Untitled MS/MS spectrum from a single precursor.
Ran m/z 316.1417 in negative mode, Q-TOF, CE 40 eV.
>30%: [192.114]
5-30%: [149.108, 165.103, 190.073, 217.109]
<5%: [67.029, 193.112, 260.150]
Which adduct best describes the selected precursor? [M-H]-. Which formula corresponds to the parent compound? C15H19N5O3. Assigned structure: O=C(O)Cn1ccc(NC(=O)c2cnn(C3CCCCC3)c2)n1. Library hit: 2-[3-(1-cyclohexyl-1H-pyrazole-4-amido)-1H-pyrazol-1-yl]acetic acid.
